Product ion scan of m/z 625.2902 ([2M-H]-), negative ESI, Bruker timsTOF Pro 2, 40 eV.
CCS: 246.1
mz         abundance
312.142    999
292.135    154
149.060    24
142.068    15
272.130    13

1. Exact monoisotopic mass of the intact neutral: 313.1489
2. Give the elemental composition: C16H21F2NO3
3. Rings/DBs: 6
4. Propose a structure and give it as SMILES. O=C(NC(CO)Cc1ccc(O)cc1)C1CCCC(F)(F)C1
